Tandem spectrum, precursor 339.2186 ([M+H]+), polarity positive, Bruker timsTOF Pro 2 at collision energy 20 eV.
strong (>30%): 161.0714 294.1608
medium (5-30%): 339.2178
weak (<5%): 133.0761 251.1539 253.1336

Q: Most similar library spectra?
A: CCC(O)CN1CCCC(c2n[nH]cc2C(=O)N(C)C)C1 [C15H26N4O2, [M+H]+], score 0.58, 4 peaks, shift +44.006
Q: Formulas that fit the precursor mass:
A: C17H35FOS2 (0.0 ppm), C20H26N4O (+2.0 ppm), C15H26F4N4 (+5.8 ppm), C16H32ClFN2O2 (-6.8 ppm), C17H36ClO2P (-8.3 ppm); 25 CHNOPSFCl formulas within 10 ppm
Q: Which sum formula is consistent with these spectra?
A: C20H26N4O
Q: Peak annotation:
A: 294.1608 C18H20N3O+; 161.0714 C9H9N2O+; 133.0761 C8H9N2+
Q: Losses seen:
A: C2H7N (dimethylamine or ethylamine) to 294.1608
Q: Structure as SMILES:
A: c1ccccc1C(C(C)NC(=O)c1cnc(C)nc1C1CC1)N(C)C
